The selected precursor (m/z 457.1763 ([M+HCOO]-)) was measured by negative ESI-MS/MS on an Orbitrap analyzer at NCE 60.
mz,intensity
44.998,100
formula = C18H28N4O5S
precursor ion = C19H29N4O7S-
groups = amide; sulfonamide; pyridine; pyrrolidine
smiles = Cc1cc(=O)c(OCC(=O)N2CCCN(S(=O)(=O)N3CCCC3)CC2)cn1C
